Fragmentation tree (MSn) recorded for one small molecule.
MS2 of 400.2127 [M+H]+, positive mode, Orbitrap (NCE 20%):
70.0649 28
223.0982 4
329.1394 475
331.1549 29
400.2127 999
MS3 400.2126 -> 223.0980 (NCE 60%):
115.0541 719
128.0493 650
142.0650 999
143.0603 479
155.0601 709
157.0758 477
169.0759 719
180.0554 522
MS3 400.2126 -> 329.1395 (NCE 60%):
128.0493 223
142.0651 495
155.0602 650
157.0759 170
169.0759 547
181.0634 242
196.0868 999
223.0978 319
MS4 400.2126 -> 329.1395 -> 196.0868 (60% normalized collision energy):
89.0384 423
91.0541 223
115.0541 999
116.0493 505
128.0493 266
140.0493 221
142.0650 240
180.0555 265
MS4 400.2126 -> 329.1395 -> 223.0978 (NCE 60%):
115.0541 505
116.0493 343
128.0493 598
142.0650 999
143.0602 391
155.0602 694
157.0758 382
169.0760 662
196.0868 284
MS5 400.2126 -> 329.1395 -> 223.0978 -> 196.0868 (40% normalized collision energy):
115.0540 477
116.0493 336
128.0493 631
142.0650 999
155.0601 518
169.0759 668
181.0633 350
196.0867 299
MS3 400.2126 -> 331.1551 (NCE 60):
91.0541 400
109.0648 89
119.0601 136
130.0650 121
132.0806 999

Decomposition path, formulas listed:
C24H26N5O+ -(C11H15NO)-> C13H11N4+
C24H26N5O+ -(C4H9N)-> C20H17N4O+ -(C7H6O)-> C13H11N4+ -(CHN)-> C12H10N3+
C24H26N5O+ -(C4H7N)-> C20H19N4O+
From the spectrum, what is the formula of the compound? C24H25N5O
Structure, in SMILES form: Cc1ccc(-n2ncc3c(=O)n(-c4ccc(CN5CCCC5)cc4)c(C)nc32)cc1
